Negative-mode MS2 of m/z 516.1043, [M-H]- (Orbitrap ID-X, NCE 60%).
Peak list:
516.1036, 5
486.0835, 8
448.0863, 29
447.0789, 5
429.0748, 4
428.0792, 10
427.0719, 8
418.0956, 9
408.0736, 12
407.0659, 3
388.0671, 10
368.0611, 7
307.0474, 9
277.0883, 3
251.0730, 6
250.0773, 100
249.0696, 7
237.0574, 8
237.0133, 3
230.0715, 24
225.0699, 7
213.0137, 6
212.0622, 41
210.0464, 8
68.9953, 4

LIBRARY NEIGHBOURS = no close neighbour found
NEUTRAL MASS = 517.1137
FORMULA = C25H14F7N5
FRAGMENTS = 429.0748 C24H9F4N4-, 213.0137 C8H3F6-, 68.9953 CF3-
CLASS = Organoheterocyclic compounds > Diazines > Pyridazines and derivatives
SMILES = Fc1ccccc1-c1nc2ccn(Cc3ccc(-c4ccc(C(F)(F)F)cc4C(F)(F)F)nn3)cc-2n1
NAME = Tegobuvir
